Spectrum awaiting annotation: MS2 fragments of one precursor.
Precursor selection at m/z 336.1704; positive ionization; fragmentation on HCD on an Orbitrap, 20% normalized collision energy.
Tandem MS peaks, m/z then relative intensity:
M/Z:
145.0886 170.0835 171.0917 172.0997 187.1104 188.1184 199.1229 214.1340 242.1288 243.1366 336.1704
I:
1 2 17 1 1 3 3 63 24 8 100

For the [M+H]+ case the neutral comes to 336.1704 - 1.0073 = 335.1631 Da.
Taking C20H21N3O2 from the 18 candidates at 5 ppm (-0.8 ppm error, RDBE 12).
Working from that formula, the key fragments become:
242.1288 C14H16N3O+, loss of C6H6O
214.1340 C13H16N3+, loss of C7H6O2
171.0917 C11H11N2+, loss of C9H11NO2
Substructure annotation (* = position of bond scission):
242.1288 *C(C)C(=O)NN=Cc1c(C)n(C)c2ccccc12
171.0917 *N=Cc1c(C)n(C)c2ccccc12
Solution: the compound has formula C20H21N3O2 and SMILES Cc1c(C=NNC(=O)C(C)Oc2ccccc2)c2ccccc2n1C.
